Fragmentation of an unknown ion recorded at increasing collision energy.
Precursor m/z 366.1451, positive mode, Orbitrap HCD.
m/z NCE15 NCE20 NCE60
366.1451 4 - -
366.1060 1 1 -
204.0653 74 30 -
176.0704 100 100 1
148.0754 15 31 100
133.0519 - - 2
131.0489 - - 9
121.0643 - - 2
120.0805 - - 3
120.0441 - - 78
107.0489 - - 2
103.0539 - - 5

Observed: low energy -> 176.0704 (C10H10NO2+) base peak; high energy -> 148.0754 (C9H10NO+) base peak.
adduct	[M+H]+
fragments	176.0704 C10H10NO2+; 148.0754 C9H10NO+; 120.0441 C7H6NO+
formula	C20H19N3O4
smiles	n1oc(CN2C(=O)C(C)Oc3ccccc32)nc1-c1ccccc1OCC
name	4-{[3-(2-ETHOXYPHENYL)-1,2,4-OXADIAZOL-5-YL]METHYL}-2-METHYL-3,4-DIHYDRO-2H-1,4-BENZOXAZIN-3-ONE
